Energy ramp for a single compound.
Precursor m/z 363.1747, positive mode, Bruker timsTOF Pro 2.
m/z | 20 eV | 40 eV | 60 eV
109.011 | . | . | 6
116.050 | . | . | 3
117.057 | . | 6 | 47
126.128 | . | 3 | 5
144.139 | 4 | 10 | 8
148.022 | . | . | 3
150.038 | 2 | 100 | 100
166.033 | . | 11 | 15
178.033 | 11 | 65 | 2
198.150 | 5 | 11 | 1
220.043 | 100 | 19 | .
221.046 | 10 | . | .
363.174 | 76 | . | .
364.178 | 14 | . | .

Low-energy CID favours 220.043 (C11H10NO2S+), whereas high-energy CID favours 150.038 (C8H8NS+).
Adduct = [M+H]+
Fragments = 220.043 C11H10NO2S+; 198.150 C11H20NO2+; 178.033 C9H8NOS+; 166.033 C8H8NOS+; 150.038 C8H8NS+; 117.057 C8H7N+
Formula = C19H26N2O3S
Smiles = CCC1(CO)CCN(C(=O)CCN2C(=O)CSc3ccccc32)CC1
